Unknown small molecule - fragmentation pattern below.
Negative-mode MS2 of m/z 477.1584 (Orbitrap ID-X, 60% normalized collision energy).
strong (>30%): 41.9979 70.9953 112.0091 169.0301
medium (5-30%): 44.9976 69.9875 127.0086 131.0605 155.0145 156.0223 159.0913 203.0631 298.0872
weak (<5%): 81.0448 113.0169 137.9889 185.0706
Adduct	[M+HCOO]-
Formula	C24H24N4O2S
Smiles	CC(=O)N(Cc1ccccc1)c1nc(C)c(C(=O)NCCc2c[nH]c3ccccc23)s1
